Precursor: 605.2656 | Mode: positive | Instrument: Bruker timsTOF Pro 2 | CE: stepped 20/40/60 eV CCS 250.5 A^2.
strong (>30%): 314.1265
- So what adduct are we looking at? [2M+Na]+
- Enter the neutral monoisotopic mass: 291.1372
- So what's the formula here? C18H17N3O
- rdbe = 12
- Notes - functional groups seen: lactam, aniline nitrogen, nitrile, benzene ring
- SMILES: CC1CN(Cc2cccc(C#N)c2)c2ccccc2NC1=O
